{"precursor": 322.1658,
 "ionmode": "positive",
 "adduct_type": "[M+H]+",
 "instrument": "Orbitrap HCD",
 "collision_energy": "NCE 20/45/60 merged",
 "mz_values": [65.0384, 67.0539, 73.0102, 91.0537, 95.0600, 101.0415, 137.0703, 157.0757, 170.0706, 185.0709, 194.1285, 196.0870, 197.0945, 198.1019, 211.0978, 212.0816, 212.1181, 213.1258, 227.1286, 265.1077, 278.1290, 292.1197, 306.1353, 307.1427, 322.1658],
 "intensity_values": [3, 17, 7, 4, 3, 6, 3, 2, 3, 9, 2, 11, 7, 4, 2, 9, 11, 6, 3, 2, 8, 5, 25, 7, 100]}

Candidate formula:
C18H19N5O
Report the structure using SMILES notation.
Cc1ccc(Oc2ccc(Nc3cc(C(C)C)ncn3)cc2)nn1
